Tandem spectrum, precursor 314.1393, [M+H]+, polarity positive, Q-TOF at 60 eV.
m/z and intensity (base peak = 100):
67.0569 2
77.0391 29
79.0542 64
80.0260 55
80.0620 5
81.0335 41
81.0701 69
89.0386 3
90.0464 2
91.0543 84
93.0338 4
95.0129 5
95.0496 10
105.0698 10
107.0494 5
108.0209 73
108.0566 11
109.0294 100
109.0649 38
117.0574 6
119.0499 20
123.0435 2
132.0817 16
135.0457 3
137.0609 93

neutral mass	313.1314
precursor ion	C18H20NO4+
diagnostic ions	91.0543 = benzyl/tropylium, 77.0391 = phenyl
formula	C18H19NO4
smiles	O=C(c1ccoc1CCC)N1CCc2ccccc2C1C(=O)O
